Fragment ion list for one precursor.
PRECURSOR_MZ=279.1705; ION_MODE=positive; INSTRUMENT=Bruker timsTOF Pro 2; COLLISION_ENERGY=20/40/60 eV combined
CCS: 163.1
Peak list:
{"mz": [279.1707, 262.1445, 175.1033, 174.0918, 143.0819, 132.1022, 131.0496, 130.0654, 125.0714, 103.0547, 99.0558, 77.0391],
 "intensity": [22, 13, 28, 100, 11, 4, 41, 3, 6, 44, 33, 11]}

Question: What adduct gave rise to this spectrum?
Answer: [M+H]+
Question: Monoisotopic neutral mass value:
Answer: 278.1630
Question: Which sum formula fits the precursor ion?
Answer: C15H23N2O3+
Question: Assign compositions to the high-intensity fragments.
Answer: 262.1445 C15H20NO3+; 174.0918 C11H12NO+; 143.0819 C6H11N2O2+; 131.0496 C9H7O+; 125.0714 C6H9N2O+; 103.0547 C8H7+; 99.0558 C4H7N2O+; 77.0391 C6H5+
Question: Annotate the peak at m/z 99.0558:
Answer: C4H7N2O+
Question: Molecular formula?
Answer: C15H22N2O3
Question: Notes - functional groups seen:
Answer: lactam; alcohol; methoxy; tertiary amine; benzene ring
Question: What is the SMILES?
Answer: COCC(O)CN1CCNC(=O)CC1c1ccccc1
